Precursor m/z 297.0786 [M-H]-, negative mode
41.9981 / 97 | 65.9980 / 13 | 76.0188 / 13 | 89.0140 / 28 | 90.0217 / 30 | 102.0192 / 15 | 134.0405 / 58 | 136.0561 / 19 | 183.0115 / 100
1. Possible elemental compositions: C15H19FOS2 (-0.9 ppm), C15H11FN4O2 (-2.4 ppm), C8H16F2N6S2 (+4.3 ppm); 25 CHNOPSFCl formulas within 5 ppm
2. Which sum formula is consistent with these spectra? C15H11FN4O2
3. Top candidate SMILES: c1cc2n[nH]c(=O)n2cc1C(=O)N1CCc2cc(F)ccc21
4. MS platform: Orbitrap ID-X
5. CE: NCE 60%
